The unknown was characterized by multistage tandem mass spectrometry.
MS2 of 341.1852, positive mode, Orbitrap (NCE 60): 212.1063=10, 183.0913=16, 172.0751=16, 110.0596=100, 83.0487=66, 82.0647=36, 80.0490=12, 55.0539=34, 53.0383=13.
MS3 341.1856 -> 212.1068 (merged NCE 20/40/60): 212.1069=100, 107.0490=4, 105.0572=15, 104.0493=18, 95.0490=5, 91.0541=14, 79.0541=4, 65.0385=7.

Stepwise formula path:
C20H25N2O3+ -(C6H11NO2)-> C14H14NO+
{"adduct": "[M+H]+", "formula": "C20H24N2O3", "smiles": "COCC1(C(=O)Nc2ccc(Oc3ccc(C)cc3)cc2)CCNC1"}
